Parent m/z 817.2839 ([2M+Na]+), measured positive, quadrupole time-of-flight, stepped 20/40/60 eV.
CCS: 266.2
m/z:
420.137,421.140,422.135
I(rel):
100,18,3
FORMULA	C18H24FN3O4S
